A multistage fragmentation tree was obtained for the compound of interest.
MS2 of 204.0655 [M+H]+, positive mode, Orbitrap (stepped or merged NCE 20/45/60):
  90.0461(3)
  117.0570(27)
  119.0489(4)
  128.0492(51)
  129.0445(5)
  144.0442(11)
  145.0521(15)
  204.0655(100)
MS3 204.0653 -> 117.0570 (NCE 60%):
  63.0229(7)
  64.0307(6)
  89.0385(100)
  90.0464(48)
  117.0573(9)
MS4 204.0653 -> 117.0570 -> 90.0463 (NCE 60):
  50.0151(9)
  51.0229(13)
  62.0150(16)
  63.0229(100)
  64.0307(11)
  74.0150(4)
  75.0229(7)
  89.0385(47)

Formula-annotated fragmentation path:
C11H10NO3+ -(C3H3O3)-> C8H7N+ -(CHN)-> C7H6+
{"formula": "C11H9NO3", "smiles": "COc1cnc2ccccc2c1C(=O)O"}
